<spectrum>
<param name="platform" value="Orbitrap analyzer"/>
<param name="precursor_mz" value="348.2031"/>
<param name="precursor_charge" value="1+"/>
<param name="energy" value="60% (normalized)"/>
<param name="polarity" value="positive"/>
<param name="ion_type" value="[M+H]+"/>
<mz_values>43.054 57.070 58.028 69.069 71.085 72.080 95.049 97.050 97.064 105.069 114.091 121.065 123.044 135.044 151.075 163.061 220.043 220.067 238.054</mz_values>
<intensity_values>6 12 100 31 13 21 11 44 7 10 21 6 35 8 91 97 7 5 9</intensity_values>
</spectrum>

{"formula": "C17H25N5O3", "smiles": "CCOc1cc(CNc2ncn[nH]2)ccc1OCC(=O)NC(C)(C)C"}
